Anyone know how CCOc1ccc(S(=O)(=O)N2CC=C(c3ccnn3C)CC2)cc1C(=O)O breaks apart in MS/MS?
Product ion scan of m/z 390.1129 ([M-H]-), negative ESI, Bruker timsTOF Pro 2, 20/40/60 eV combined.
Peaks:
<peaks>
mz[92.027] = 6
mz[93.035] = 4
mz[108.022] = 12
mz[116.051] = 3
mz[121.029] = 3
mz[121.066] = 4
mz[131.038] = 2
mz[141.002] = 20
mz[155.989] = 8
mz[168.996] = 2
mz[185.028] = 33
mz[238.135] = 3
mz[253.123] = 15
mz[282.161] = 15
mz[300.082] = 6
mz[302.097] = 15
mz[318.092] = 21
mz[346.124] = 100
</peaks>
